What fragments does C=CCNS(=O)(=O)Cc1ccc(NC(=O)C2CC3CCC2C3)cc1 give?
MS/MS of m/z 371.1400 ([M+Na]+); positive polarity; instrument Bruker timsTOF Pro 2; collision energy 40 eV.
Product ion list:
83.0494 ... 20
95.0866 ... 170 "C7H11+"
106.0662 ... 1000 "C7H8N+"
250.1206 ... 64 "C15H17NNaO+"
250.1273 ... 29 "C14H20NOS+"
